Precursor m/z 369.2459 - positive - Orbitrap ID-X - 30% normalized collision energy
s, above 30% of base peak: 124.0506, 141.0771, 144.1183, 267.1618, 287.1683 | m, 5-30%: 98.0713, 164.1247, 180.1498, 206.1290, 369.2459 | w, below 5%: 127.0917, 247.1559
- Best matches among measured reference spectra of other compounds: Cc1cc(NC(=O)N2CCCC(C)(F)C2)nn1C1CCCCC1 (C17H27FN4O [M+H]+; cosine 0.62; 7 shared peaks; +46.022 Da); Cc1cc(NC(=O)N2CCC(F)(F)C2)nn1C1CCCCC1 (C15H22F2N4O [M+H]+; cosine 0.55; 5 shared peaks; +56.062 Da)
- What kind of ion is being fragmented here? [M+H]+
- Monoisotopic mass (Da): 368.2388
- Which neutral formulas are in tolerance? C19H30F2N4O (-0.4 ppm), C14H36N6OS2 (-1.6 ppm), C16H37ClN4OS (+2.6 ppm), C15H37N4O2PS (+3.1 ppm), C14H33FN6O2S (+4.5 ppm); 16 CHNOPSFCl formulas within 5 ppm
- Based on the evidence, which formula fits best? C19H30F2N4O
- Does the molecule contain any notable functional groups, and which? urea; pyrazole
- SMILES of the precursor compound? N(C(=O)NC(C)C1CCC(F)(F)CC1)c1nn(C2CCCCC2)cc1C
